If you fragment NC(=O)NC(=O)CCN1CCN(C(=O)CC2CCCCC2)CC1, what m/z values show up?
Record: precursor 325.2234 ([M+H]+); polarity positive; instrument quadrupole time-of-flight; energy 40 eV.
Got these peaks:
strong (>30%): 184.1085 [C8H14N3O2+] 99.0921 [C5H11N2+] 97.1014 [C7H13+]
medium (5-30%): 223.1809 [C13H23N2O+]
weak (<5%): 265.1547 [C14H21N2O3+] 125.0967 [C8H13O+] 70.0654 [C4H8N+]
